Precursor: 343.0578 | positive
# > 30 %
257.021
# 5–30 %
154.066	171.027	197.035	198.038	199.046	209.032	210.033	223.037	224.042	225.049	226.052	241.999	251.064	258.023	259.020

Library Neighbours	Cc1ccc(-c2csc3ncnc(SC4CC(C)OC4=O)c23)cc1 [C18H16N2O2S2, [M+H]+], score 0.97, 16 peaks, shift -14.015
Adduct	[M+H]+
Neutral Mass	342.0497
Formula	C17H14N2O2S2
Precursor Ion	C17H15N2O2S2+
Fragments	257.021 C13H9N2S2+, 241.999 C12H6N2S2+, 225.049 C13H9N2S+
Groups	lactone; thioether; benzene ring; thiophene; pyrimidine
Smiles	Cc1ccc(-c2csc3ncnc(SC4CCOC4=O)c23)cc1
Instrument	Bruker timsTOF Pro 2
Collision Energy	60 eV
Ccs	173.8
